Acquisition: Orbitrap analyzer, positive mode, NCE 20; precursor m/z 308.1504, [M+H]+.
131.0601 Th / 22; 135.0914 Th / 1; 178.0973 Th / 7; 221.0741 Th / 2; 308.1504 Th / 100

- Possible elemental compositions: C17H17N5O (-0.6 ppm), C9H19ClFN9 (-1.5 ppm), C11H22ClF4N3 (-2.3 ppm); 12 CHNOPSFCl formulas within 5 ppm
- State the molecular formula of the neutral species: C17H17N5O
- Assign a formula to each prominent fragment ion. 178.0973 C9H12N3O+; 131.0601 C8H7N2+
- Detected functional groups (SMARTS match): amide, benzene ring, imidazole, pyrimidine
- Structure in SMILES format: Cc1cc(C(=O)NCc2nc3ccccc3[nH]2)nc(C2CC2)n1
